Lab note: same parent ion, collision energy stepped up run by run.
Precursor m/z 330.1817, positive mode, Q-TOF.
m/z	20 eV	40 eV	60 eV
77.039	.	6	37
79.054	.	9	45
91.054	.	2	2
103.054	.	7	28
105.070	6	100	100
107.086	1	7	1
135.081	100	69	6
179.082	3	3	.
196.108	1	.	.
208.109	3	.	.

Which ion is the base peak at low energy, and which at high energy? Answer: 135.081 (C9H11O+) and 105.070 (C8H9+), respectively.
ADDUCT	[M+H]+
FRAGMENTS	135.081 C9H11O+, 105.070 C8H9+, 103.054 C8H7+, 79.054 C6H7+, 77.039 C6H5+
FORMULA	C18H23N3O3
SMILES	CC(C)c1nc(C)c(C(=O)NCc2ccc(C)cc2OC)c(=O)[nH]1
